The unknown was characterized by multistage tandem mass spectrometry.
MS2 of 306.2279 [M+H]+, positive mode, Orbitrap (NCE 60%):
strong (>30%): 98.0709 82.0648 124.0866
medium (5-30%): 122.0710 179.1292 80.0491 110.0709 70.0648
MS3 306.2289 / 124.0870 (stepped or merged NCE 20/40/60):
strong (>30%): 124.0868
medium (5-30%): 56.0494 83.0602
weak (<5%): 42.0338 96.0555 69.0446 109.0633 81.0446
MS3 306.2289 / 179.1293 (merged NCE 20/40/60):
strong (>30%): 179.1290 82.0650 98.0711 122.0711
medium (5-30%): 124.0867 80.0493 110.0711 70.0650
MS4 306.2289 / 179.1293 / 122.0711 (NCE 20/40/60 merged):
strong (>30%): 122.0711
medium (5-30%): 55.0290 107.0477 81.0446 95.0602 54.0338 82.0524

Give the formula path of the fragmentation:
C16H28N5O+, minus C10H18N2O gives C6H10N3+
C16H28N5O+, minus C7H13NO gives C9H15N4+, minus C3H7N gives C6H8N3+
formula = C16H27N5O
smiles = Cn1ccnc1N1CCN(CC(=O)NC2CCCCC2)CC1
